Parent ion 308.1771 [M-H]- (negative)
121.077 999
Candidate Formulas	C19H23N3O (+0.9 ppm), C11H27N5O3S (+3.0 ppm), C18H28ClNO (-5.1 ppm), C14H29FNO3P (-8.2 ppm); 15 CHNOPSFCl formulas within 10 ppm
Formula	C19H23N3O
Fragments	121.077 C7H9N2-
Rdbe	10
Smiles	Cc1ccc(NC(=O)NC(Cc2ccccc2)C2CC2)c(C)n1
Instrument	Bruker timsTOF Pro 2
Collision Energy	40 eV
Ccs	184.7
